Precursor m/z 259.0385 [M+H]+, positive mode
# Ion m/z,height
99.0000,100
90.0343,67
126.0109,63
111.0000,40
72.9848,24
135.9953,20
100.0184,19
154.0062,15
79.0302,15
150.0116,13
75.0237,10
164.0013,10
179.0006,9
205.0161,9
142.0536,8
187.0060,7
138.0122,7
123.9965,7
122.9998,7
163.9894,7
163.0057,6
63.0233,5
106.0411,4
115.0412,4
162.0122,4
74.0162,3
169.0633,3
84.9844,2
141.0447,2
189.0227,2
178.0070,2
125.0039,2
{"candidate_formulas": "C12H7ClN4O (+1.5 ppm), C10H3FN6O2 (+4.2 ppm), C10H11O6P (+7.4 ppm); 40 CHNOPSFCl formulas within 10 ppm", "formula": "C12H7ClN4O", "fragments": "179.0006 C8H4ClN2O+; 163.9894 C8H3ClNO+; 163.0057 C8H4ClN2+", "name": "6-chloro-2-(pyrimidin-4-yl)-3,4-dihydroquinazolin-4-one", "smiles": "c1(-c2nc3ccc(Cl)cc3c(=O)[nH]2)ccncn1", "instrument": "Bruker timsTOF Pro 2", "collision_energy": "60 eV", "ccs": "151.4"}
